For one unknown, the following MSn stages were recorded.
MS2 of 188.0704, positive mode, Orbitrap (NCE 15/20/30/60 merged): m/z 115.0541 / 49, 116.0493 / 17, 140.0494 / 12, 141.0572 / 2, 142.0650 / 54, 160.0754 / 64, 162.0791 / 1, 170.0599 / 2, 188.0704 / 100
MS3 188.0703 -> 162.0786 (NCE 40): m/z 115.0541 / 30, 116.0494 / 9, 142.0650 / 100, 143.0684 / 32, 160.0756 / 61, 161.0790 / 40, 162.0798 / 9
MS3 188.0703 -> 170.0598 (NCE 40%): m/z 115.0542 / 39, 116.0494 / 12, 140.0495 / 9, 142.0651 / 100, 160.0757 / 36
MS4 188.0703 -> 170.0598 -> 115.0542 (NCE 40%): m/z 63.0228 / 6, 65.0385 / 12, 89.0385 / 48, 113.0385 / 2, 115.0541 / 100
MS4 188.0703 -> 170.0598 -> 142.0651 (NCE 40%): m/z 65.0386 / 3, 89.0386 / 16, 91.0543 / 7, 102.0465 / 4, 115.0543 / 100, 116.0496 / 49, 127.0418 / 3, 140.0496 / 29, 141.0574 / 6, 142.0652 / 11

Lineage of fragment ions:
C11H10NO2+ -(H2O)-> C11H8NO+ -(C2HNO)-> C9H7+
C11H10NO2+ -(H2O)-> C11H8NO+ -(CO)-> C10H8N+
How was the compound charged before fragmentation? [M+H]+
Proposed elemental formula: C11H9NO2
Structure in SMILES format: c1c(C)ccc2nc(C(=O)O)ccc12
Proposed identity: 6-methylquinoline-2-carboxylic acid
